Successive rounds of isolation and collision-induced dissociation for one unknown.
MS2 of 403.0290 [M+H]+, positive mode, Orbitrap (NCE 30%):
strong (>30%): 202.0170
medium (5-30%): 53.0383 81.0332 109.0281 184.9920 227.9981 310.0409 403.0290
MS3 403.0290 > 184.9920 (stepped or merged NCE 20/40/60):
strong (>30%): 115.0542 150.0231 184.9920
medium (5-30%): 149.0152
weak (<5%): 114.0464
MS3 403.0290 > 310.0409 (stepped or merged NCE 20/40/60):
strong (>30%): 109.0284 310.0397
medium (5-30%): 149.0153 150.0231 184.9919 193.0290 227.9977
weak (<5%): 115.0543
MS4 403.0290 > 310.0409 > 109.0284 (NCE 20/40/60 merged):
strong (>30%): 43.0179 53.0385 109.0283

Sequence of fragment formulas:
C16H17Cl2N2O4S+ -(C7H10N2O4S)-> C9H7Cl2+
C16H17Cl2N2O4S+ -(CH3NO2S)-> C15H14Cl2NO2+ -(C9H9Cl2N)-> C6H5O2+
Question: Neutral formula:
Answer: C16H16Cl2N2O4S
Question: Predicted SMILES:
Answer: CNS(=O)(=O)c1cc(C(=O)N2CCc3c(Cl)cc(Cl)cc3C2)c(C)o1
